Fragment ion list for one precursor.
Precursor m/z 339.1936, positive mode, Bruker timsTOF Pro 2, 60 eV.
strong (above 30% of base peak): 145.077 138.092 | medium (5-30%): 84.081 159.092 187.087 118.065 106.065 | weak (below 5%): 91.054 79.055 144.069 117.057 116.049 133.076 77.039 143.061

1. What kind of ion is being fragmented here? [M+H]+
2. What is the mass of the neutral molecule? 338.1855
3. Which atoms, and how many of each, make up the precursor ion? C18H23N6O+
4. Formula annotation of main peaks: 145.077 C9H9N2+, 138.092 C8H12NO+, 84.081 C5H10N+
5. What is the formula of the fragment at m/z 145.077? C9H9N2+
6. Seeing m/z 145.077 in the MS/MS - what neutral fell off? C9H14N4O
7. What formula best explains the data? C18H22N6O
8. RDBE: 11
9. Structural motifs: amide, benzene ring, pyrrolidine, imidazole
10. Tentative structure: Cc1cccc2[nH]c(CCC(=O)N3CCCC3Cn3cncn3)nc12
